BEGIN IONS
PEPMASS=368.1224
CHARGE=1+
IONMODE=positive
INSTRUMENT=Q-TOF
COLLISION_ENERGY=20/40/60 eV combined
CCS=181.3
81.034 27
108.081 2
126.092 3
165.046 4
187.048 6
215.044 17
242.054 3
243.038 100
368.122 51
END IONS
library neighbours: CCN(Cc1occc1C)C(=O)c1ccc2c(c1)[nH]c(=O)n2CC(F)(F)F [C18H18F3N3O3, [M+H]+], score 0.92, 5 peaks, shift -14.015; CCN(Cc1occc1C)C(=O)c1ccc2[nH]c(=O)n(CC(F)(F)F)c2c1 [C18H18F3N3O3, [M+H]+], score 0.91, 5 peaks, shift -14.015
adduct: [M+H]+
candidate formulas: C17H16F3N3O3 (+2.0 ppm), C10H24F2N3O5PS (+2.4 ppm), C14H20F3N3O3S (-7.1 ppm), C10H21F3N3O6P (+8.5 ppm); 106 CHNOPSFCl formulas within 10 ppm
formula: C17H16F3N3O3
fragments: 243.038 C10H6F3N2O2+, 215.044 C9H6F3N2O+, 187.048 C8H6F3N2+
groups: amide, benzene ring, furan, imidazole, trifluoromethyl
smiles: CCN(Cc1ccoc1)C(=O)c1ccc2[nH]c(=O)n(CC(F)(F)F)c2c1
